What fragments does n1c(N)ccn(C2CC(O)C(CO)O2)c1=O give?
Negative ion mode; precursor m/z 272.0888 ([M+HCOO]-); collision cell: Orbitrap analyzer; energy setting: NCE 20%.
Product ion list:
low, ≤ 5 %: 183.0772 [C8H11N2O3-]. mid, 5–30 %: 93.0454 [C5H5N2-], 41.9981 [CNO-]. high, > 30 %: 226.0829 [C9H12N3O4-], 44.9978.
